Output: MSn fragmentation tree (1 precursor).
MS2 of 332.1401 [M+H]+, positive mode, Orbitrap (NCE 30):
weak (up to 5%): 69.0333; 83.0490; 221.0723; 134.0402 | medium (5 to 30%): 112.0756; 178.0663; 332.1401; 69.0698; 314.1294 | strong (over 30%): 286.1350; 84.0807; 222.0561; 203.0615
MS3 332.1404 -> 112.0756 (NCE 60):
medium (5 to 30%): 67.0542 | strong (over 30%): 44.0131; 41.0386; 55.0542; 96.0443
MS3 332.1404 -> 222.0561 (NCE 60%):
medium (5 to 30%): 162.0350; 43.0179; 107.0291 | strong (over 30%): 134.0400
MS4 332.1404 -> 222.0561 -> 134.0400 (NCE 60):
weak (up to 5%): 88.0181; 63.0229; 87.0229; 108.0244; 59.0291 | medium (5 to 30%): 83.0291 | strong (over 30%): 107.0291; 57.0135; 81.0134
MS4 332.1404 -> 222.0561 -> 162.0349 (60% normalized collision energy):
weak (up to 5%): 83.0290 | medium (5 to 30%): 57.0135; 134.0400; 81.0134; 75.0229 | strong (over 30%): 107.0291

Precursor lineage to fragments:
C17H19FN3O3+ -(C11H9FN2O2)-> C6H10NO+
Deduce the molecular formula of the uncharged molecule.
C17H18FN3O3
Structure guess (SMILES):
Cc1oc(-c2ccccc2F)nc1C(=O)NC1C(=O)NCCC1C
